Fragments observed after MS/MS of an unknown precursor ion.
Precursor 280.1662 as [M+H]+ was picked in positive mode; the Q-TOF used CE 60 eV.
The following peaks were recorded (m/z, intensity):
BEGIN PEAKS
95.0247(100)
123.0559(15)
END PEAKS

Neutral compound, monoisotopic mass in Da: 279.1583. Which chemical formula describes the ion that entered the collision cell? C14H22N3O3+. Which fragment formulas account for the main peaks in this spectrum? 123.0559 C6H7N2O+; 95.0247 C4H3N2O+. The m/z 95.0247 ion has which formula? C4H3N2O+. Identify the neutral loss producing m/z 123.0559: C8H15NO2. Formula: C14H21N3O3. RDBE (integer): 6. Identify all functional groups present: carboxylic acid, amide, piperidine, pyrazole. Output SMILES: CCn1cc(C(=O)N2CCCCC2CCC(=O)O)cn1. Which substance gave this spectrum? 3-[1-(1-ethyl-1H-pyrazole-4-carbonyl)piperidin-2-yl]propanoic acid.
